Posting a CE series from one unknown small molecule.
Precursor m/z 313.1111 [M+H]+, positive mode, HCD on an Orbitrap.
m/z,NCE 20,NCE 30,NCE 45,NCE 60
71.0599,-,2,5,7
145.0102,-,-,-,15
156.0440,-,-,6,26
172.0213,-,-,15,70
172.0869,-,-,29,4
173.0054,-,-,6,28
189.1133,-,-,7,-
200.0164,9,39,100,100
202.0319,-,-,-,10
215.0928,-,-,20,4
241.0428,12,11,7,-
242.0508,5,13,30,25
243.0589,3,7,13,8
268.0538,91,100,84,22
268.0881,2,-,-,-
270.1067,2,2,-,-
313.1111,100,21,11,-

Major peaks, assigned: 268.0538 C14H10N3OS+; 243.0589 C13H11N2OS+; 242.0508 C13H10N2OS+; 241.0428 C13H9N2OS+. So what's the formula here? C16H16N4OS. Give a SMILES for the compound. c1(-c2ccccc2)cc2c(=O)n(N=CN(C)C)c(C)nc2s1.
